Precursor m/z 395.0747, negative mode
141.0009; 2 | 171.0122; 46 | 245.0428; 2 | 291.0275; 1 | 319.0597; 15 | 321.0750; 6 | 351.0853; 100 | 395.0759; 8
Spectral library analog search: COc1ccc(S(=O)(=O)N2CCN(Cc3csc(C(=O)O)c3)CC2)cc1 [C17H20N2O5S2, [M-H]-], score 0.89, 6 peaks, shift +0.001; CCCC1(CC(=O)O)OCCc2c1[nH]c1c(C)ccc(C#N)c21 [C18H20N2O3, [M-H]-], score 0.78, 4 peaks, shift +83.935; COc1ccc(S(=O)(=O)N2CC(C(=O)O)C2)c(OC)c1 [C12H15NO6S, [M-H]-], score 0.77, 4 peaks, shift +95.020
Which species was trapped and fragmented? [M-H]-
Which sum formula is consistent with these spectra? C17H20N2O5S2
Annotate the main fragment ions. 351.0853 C16H19N2O3S2-, 319.0597 C15H15N2O2S2-, 171.0122 C7H7O3S-
SMILES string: COc1ccc(S(=O)(=O)N2CCN(Cc3ccsc3C(=O)O)CC2)cc1
Instrument: Bruker timsTOF Pro 2
CE: 20 eV
Collision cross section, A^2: 181.3
